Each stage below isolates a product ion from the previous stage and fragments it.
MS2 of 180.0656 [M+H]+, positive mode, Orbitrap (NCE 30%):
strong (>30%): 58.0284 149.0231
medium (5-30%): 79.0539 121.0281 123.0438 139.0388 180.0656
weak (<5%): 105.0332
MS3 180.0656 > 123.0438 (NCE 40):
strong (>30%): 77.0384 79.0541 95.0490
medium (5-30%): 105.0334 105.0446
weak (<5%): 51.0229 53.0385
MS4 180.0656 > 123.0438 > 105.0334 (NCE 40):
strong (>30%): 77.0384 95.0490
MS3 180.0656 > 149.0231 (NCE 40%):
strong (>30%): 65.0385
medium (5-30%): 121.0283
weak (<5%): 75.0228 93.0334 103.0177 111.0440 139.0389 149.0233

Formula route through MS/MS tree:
C9H10NO3+ -(C2H3NO)-> C7H7O2+ -(H2O)-> C7H5O+
C9H10NO3+ -(CH5N)-> C8H5O3+
{"formula": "C9H9NO3", "smiles": "CNC(=O)c1cccc(C(=O)O)c1", "name": "3-(methylcarbamoyl)benzoic Acid"}
